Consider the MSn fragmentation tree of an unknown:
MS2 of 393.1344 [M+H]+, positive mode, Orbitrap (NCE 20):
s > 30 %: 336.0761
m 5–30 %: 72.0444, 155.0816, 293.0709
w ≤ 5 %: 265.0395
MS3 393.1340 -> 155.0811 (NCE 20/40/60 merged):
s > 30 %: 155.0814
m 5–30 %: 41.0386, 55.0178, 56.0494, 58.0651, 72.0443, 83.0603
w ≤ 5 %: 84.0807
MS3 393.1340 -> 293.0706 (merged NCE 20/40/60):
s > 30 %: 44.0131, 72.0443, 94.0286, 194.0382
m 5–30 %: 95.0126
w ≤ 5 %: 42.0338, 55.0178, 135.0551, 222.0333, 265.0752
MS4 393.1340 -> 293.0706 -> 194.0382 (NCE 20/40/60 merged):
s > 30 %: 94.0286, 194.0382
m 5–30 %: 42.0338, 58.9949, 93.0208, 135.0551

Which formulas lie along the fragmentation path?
C16H21N6O4S+ -(C9H10N4O2S)-> C7H11N2O2+
C16H21N6O4S+ -(C4H8N2O)-> C12H13N4O3S+ -(C4H5NO2)-> C8H8N3OS+
1. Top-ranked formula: C16H20N6O4S
2. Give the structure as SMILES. CC(Sc1nnc(-c2ccco2)n1CCC(N)=O)C(=O)NC(=O)NC1CC1
